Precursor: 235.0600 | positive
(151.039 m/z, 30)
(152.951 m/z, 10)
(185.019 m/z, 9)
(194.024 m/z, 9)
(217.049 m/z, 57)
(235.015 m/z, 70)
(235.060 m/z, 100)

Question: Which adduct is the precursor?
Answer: [M+H]+
Question: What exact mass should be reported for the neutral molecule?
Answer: 234.0528
Question: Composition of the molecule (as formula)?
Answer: C12H10O5
Question: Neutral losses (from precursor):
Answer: H2O (water) to 217.049
Question: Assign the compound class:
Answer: Phenylpropanoids and polyketides > Coumarins and derivatives > Hydroxycoumarins
Question: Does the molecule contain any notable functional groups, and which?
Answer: ketone; phenol; alcohol; benzene ring
Question: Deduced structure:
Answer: Oc1cc(CO)c2cc(C(C)=O)c(=O)oc2c1
Question: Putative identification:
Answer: Armillarisin A
Question: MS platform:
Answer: Orbitrap ID-X
Question: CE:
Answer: NCE 20%
